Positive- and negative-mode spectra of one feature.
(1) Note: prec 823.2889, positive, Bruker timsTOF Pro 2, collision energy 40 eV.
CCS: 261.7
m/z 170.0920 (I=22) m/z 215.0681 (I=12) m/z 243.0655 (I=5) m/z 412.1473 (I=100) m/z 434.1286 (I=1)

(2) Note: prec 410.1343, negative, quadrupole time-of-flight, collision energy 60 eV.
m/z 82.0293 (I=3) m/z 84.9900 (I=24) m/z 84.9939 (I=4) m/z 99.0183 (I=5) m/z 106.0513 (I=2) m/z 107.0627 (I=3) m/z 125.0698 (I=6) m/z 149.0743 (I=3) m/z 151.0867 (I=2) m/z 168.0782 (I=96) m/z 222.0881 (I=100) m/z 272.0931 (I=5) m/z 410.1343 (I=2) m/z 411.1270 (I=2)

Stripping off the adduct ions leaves 411.1408 from 823.2889 as [2M+H]+, 411.1416 from 410.1343 as [M-H]-.
Formula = C19H20F3N3O4
Fragments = from the [2M+H]+ precursor, 412.1473 C19H21F3N3O4+, 215.0681 C11H10F3O+, 170.0920 C7H12N3O2+
Smiles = O=C1NC(=O)C2(CCCN(C(=O)C3CC(c4ccc(OC(F)(F)F)cc4)C3)C2)N1
